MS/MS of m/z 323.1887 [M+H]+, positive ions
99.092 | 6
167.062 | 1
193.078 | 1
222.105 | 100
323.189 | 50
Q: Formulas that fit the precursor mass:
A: C13H24F2N4O3 (-0.7 ppm), C9H23FN10S (+0.7 ppm), C16H23FN4O2 (+2.9 ppm), C17H32Cl2O (-5.0 ppm); 25 CHNOPSFCl formulas within 10 ppm
Q: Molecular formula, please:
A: C16H23FN4O2
Q: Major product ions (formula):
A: 222.105 C11H13FN3O+; 99.092 C5H11N2+
Q: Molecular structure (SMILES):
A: CCC(C)NC(=O)CN1CCN(C(=O)c2ccncc2F)CC1
Q: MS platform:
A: Bruker timsTOF Pro 2
Q: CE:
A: 20 eV
Q: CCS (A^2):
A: 184.9
